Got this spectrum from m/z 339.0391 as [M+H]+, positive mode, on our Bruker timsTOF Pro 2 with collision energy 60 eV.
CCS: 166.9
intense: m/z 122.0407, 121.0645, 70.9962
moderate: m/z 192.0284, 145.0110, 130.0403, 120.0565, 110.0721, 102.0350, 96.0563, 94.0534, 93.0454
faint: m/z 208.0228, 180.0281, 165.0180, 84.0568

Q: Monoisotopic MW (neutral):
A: 338.0307
Q: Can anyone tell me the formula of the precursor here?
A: C13H12FN4O2S2+
Q: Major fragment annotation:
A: 192.0284 C10H7FNS+; 145.0110 C9H5S+; 84.0568 C3H6N3+
Q: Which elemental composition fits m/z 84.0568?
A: C3H6N3+
Q: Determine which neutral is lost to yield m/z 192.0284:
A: C3H5N3O2S
Q: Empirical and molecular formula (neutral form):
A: C13H11FN4O2S2
Q: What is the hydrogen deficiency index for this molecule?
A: 10
Q: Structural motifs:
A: benzene ring, thiazole, aryl fluoride
Q: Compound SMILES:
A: Cn1ncnc1S(=O)(=O)Cc1csc(-c2ccccc2F)n1
